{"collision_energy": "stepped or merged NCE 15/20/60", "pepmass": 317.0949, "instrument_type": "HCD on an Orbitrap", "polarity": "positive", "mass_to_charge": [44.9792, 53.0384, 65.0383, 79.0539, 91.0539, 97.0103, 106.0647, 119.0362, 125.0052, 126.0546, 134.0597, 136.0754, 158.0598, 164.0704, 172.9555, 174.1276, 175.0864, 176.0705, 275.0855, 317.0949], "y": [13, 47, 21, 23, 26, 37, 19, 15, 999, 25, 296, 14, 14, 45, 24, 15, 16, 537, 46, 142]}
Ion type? [M+H]+. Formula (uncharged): C16H16N2O3S. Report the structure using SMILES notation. Cc1csc(C(=O)NCc2ccc(-c3c(C)noc3C)o2)c1.
